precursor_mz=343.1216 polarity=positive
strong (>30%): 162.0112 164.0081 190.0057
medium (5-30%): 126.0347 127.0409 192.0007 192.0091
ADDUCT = [M+H-H2O]+
FORMULA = C19H21ClN2O3
SMILES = O=C(c1ccc(Cl)c2cccnc12)N1CCCC1C1COCCC1O
INSTRUMENT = Bruker timsTOF Pro 2
COLLISION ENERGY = 60 eV
CCS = 177.2
